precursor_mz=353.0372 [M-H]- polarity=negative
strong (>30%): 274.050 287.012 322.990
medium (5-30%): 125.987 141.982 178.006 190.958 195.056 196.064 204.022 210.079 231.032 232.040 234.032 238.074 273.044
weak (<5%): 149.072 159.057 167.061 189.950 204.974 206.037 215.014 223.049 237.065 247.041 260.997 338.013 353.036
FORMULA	C15H15ClN2O4S
GROUPS	amide; methoxy; aniline nitrogen; sulfonamide; benzene ring; aryl chloride
SMILES	COc1cc(S(=O)(=O)Nc2ccc(NC(C)=O)cc2)ccc1Cl
INSTRUMENT	Bruker timsTOF Pro 2
COLLISION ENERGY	40 eV
CCS	192.4
